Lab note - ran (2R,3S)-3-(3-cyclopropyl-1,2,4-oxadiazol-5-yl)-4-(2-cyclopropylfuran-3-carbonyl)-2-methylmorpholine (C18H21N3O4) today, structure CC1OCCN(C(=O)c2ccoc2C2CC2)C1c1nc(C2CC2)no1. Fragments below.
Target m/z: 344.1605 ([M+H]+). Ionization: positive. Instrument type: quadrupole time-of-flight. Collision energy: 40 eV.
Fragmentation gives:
Large [30-100%]:
135.0447 [C8H7O2+] 107.0501 [C7H7O+]
Medium [5-30%]:
79.0555 [C6H7+] 77.0399 [C6H5+]
CCS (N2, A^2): 180.9
